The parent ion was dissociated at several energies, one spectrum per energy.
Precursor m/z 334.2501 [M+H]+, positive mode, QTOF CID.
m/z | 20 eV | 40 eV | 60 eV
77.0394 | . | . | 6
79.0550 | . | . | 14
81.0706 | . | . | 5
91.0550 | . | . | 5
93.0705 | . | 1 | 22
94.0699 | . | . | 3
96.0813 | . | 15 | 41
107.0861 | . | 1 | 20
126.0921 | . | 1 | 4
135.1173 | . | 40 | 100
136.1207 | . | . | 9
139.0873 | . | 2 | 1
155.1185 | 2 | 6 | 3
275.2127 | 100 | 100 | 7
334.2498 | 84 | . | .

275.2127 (C17H27N2O+) dominates at low energy and 135.1173 (C10H15+) at high energy.
FRAGMENTS: 275.2127 C17H27N2O+; 135.1173 C10H15+; 107.0861 C8H11+; 96.0813 C6H10N+; 93.0705 C7H9+; 79.0550 C6H7+
FORMULA: C19H31N3O2
SMILES: N1(CC(=O)NC2C3CC4CC(C3)CC2C4)CCCCC1CC(N)=O
NAME: N-(adamantan-2-yl)-2-[2-(carbamoylmethyl)piperidin-1-yl]acetamide
